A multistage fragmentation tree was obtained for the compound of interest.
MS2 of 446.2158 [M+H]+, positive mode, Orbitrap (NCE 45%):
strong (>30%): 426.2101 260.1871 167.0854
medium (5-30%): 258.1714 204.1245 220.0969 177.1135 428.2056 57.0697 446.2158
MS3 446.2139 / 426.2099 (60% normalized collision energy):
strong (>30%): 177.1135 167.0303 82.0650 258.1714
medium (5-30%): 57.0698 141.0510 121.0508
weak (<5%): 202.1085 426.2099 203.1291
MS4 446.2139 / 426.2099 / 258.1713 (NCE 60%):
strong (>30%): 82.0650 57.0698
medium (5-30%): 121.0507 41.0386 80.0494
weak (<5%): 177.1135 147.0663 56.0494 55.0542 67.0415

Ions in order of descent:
C23H27F3N5O+, minus FH gives C23H26F2N5O+, minus C9H6F2O gives C14H20N5+
FORMULA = C23H26F3N5O
SMILES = CC(C)(C)c1ccc2nnc(C3CCN(C(=O)Cc4cccc(C(F)(F)F)c4)CC3)n2n1
